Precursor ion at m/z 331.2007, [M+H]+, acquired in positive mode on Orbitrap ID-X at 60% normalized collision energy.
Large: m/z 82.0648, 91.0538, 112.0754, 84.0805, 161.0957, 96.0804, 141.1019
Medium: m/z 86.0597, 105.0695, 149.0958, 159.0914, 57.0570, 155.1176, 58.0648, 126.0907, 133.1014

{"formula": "C19H26N2O3", "smiles": "CNC(=O)C1CCN(C(=O)COc2ccc3c(c2)CCCC3)CC1"}
